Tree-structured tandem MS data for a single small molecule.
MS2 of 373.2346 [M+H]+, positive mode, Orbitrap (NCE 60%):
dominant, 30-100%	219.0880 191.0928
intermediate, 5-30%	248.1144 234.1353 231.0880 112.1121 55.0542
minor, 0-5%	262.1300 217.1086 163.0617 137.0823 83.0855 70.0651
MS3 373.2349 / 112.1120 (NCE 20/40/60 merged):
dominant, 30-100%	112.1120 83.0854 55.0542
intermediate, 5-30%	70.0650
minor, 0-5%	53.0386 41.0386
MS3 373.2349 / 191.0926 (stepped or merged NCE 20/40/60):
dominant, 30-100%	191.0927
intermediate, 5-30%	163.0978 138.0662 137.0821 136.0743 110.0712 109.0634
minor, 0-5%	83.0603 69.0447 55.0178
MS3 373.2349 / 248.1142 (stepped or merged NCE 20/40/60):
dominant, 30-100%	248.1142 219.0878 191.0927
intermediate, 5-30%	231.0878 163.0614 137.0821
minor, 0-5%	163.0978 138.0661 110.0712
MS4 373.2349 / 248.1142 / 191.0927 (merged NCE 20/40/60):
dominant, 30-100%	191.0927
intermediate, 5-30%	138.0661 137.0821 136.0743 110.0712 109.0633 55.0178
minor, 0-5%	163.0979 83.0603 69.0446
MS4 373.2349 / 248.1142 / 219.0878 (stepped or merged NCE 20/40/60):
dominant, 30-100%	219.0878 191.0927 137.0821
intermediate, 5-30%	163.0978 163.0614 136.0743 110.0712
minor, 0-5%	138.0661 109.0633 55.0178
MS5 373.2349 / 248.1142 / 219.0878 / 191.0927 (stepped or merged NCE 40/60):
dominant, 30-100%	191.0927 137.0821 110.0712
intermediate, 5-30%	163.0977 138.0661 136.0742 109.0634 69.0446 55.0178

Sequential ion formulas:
C19H29N6O2+, minus C12H15N5O2 gives C7H14N+
C19H29N6O2+, minus C10H18N2O gives C9H11N4O+
C19H29N6O2+, minus C8H15N gives C11H14N5O2+, minus C2H3NO gives C9H11N4O+
C19H29N6O2+, minus C8H15N gives C11H14N5O2+, minus CH3N gives C10H11N4O2+, minus CO gives C9H11N4O+
So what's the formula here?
C19H28N6O2
Proposed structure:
O=C(Nc1cnc(N2CCNCC2)nc1)C1CC(=O)N(C2CCCCC2)C1
